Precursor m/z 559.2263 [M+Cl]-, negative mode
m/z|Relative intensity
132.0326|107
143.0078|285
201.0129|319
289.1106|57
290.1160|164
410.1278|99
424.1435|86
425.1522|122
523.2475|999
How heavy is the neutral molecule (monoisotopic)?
524.2570
Formula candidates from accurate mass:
C27H36N6O3S (-0.1 ppm), C21H35F3N6O6 (-0.2 ppm), C26H40F4O4S (-2.8 ppm), C17H37ClF4N10S (+4.0 ppm), C24H35ClF2N8O (-4.1 ppm); 150 CHNOPSFCl formulas within 5 ppm
Neutral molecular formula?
C27H36N6O3S
What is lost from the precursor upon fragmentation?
ClH (hydrogen chloride) to 523.2475
Elucidated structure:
Cc1cnc(Nc2ccc(OCCN3CCCC3)cc2)nc1Nc1cccc(S(=O)(=O)NC(C)(C)C)c1
What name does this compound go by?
Fedratinib
Which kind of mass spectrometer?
Orbitrap ID-X
Which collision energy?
stepped or merged NCE 15/20/60
